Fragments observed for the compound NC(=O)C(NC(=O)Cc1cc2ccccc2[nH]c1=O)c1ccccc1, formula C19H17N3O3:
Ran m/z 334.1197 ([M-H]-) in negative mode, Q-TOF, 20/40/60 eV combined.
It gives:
high [30-100%]	158.0616 [C10H8NO-], 334.1200 [C19H16N3O3-]
mid [5-30%]	130.0667 [C9H8N-], 184.0410 [C11H6NO2-], 273.1037 [C18H13N2O-], 291.1141 [C18H15N2O2-], 316.1093 [C19H14N3O2-]
low [0-5%]	156.0448 [C10H6NO-], 157.0534 [C10H7NO-], 175.0518 [C9H7N2O2-], 182.0495 [C11H6N2O-], 255.0923
CCS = 181.2
